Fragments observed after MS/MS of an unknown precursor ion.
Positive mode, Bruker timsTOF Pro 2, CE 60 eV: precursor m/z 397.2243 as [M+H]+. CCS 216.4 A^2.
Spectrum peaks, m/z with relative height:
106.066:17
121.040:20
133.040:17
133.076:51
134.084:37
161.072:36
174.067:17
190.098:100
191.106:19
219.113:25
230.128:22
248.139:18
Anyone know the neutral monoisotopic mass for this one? 396.2161
Top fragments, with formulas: 248.139 C13H18N3O2+; 230.128 C13H16N3O+; 219.113 C12H15N2O2+; 190.098 C10H12N3O+; 161.072 C9H9N2O+; 134.084 C8H10N2+; 133.076 C8H9N2+; 121.040 C6H5N2O+
MolecularFormula: C22H28N4O3
What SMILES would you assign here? CCc1ccccc1NC(=O)CNC(=O)c1ccc(N2CC(C)OC(C)C2)nc1
Known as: 2-{[6-(2,6-dimethylmorpholin-4-yl)pyridin-3-yl]formamido}-N-(2-ethylphenyl)acetamide
